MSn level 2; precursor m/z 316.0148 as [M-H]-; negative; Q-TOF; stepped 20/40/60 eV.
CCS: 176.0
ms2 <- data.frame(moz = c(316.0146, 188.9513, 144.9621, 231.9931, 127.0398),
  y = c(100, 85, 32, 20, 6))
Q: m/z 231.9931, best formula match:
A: C9H8Cl2NO2-
Q: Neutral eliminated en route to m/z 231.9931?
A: C4H4O2
Q: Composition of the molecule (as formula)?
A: C13H13Cl2NO4
Q: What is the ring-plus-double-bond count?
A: 7
Q: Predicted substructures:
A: carboxylic acid, amide, benzene ring, morpholine, aryl chloride
Q: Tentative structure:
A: O=C(O)CC1CN(C(=O)c2cccc(Cl)c2Cl)CCO1
